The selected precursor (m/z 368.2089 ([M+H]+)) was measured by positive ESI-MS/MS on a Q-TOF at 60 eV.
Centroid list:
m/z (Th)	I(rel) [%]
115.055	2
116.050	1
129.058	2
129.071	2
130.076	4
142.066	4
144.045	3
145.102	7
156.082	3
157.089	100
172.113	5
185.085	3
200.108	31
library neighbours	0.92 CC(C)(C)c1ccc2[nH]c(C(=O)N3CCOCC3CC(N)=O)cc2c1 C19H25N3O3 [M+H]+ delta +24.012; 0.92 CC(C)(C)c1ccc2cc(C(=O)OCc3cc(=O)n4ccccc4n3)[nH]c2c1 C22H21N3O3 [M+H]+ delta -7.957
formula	C20H25N5O2
fragments	200.108 C13H14NO+, 172.113 C12H14N+, 157.089 C11H11N+, 144.045 C9H6NO+
groups	amide; benzene ring; indole; morpholine
smiles	c1cnnn1CC1CN(C(=O)c2cc3ccc(C(C)(C)C)cc3[nH]2)CCO1
